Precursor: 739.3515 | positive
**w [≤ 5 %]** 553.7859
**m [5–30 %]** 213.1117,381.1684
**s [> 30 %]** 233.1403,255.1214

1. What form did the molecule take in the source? [2M+Na]+
2. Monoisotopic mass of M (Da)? 358.1805
3. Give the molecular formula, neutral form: C19H23FN4O2
4. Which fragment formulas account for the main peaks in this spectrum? 255.1214 C12H16N4NaO+
5. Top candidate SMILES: Cc1ccc(F)c(OCC(=O)N2CCCC2c2ccc(N(C)C)nn2)c1
6. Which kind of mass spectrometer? Bruker timsTOF Pro 2
7. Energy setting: 60 eV
8. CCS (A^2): 260.8
